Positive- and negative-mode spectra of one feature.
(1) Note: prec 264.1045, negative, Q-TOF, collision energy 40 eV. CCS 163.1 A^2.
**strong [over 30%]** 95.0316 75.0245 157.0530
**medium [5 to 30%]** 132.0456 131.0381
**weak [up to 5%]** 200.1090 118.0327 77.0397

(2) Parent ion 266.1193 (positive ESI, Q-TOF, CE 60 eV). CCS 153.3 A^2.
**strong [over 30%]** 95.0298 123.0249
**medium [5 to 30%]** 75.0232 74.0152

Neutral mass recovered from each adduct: 265.1118 from 264.1045 as [M-H]-; 265.1120 from 266.1193 as [M+H]+.
1. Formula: C14H16FNO3
2. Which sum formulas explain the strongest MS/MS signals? from the [M+H]+ precursor, 123.0249 C7H4FO+, 95.0298 C6H4F+, 75.0232 C6H3+, 74.0152 C6H2+
3. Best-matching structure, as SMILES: O=C(NC1(C(=O)O)CCCCC1)c1ccccc1F
